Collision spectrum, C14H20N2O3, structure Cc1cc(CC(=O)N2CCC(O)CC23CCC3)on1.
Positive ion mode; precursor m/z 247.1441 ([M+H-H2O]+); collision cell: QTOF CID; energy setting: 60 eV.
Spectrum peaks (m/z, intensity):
S, 30-100%: [77.0372 [C6H5+], 82.0293 [C4H4NO+], 91.0557 [C7H7+]]
